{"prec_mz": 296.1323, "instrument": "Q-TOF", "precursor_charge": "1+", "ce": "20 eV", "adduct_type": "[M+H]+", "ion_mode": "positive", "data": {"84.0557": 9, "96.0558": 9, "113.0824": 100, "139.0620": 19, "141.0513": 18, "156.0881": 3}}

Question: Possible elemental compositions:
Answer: C15H19ClFN3 (-0.4 ppm), C13H15F2N5O (+1.9 ppm), C10H16F3N5O2 (-2.0 ppm), C12H19F2NO5 (+6.4 ppm); 20 CHNOPSFCl formulas within 10 ppm
Question: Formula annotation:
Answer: C13H15F2N5O
Question: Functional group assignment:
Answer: urea; benzene ring; aryl fluoride
Question: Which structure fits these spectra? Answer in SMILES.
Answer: c1(F)cc(F)ccc1C(C)NC(=O)NCc1ncnn1C
